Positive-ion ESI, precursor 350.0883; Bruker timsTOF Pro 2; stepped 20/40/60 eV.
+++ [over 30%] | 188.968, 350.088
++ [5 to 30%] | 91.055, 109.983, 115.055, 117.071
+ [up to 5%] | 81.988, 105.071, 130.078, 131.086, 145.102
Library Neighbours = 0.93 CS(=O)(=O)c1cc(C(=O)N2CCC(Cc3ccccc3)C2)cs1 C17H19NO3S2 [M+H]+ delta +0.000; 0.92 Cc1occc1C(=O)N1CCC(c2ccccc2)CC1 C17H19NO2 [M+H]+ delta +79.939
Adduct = [M+H]+
Candidate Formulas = C9H21ClFN5O2S2 (+0.3 ppm), C17H19NO3S2 (+1.1 ppm), C12H19F4NO2S2 (+4.8 ppm), C10H16N5O7P (+6.6 ppm), C20H13ClFN3 (+8.1 ppm); 97 CHNOPSFCl formulas within 10 ppm
Formula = C17H19NO3S2
Fragments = 188.968 C6H5O3S2+, 117.071 C9H9+, 115.055 C9H7+, 109.983 C5H2OS+, 91.055 C7H7+
Diagnostic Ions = 91.055 = benzyl/tropylium
Groups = amide, sulfone, benzene ring, thiophene
Smiles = CS(=O)(=O)c1cc(C(=O)NCCC2CCc3ccccc32)cs1
